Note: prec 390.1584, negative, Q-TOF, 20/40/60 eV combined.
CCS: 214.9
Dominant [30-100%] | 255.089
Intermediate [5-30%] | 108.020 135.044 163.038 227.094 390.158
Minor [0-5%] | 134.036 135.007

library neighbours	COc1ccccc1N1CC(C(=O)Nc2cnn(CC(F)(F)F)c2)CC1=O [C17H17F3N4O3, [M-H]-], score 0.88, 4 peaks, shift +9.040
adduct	[M-H]-
candidate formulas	C20H26ClN3O3 (-1.5 ppm), C21H21N5O3 (+3.2 ppm), C11H27F2N7O2S2 (+5.4 ppm), C15H22N9O2P (+5.8 ppm), C16H32Cl2FNO4 (-9.1 ppm); 99 CHNOPSFCl formulas within 10 ppm
formula	C21H21N5O3
fragments	255.089 C13H11N4O2-; 227.094 C12H11N4O-; 135.044 C8H7O2-; 108.020 C4H2N3O-
rdbe	14
smiles	COc1ccccc1N1CC(C(=O)Nc2cnn(Cc3ccncc3)c2)CC1=O
